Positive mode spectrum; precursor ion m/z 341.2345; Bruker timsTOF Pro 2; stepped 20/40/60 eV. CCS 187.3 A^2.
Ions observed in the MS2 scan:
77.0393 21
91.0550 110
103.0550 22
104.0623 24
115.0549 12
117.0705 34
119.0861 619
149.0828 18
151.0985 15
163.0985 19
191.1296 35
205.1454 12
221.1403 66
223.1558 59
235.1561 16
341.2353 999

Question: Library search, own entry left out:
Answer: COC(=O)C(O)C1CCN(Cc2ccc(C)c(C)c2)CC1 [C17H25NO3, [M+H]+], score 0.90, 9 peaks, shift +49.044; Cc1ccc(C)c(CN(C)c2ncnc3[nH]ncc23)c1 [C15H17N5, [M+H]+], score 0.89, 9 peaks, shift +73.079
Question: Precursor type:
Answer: [M+H]+
Question: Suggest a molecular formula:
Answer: C20H28N4O
Question: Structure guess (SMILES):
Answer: Cc1cccc(CN(C)c2cc(N3CCCC(CO)C3)ncn2)c1C
